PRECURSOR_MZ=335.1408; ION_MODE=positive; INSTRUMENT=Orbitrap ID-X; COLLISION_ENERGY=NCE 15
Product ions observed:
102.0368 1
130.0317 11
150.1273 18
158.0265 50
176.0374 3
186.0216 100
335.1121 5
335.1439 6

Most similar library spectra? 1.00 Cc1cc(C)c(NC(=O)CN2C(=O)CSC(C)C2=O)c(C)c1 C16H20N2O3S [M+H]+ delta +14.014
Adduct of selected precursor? [M+H]+
Composition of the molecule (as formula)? C17H22N2O3S
Best-matching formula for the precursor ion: C17H23N2O3S+
Assign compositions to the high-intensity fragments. 186.0216 C7H8NO3S+; 158.0265 C6H8NO2S+; 150.1273 C10H16N+
Proposed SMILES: CCCCc1ccc(NC(=O)CN2C(=O)CSC(C)C2=O)cc1
